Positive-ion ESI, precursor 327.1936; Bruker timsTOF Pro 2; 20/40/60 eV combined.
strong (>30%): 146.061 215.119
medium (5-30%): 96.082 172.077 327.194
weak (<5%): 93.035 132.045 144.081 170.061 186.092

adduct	[M+H]+
formula	C17H22N6O
groups	tertiary amine; benzene ring; piperidine
smiles	CCCn1nnnc1CN1CCCC(c2nc3ccccc3o2)C1
name	2-{1-[(1-propyl-1H-1,2,3,4-tetrazol-5-yl)methyl]piperidin-3-yl}-1,3-benzoxazole
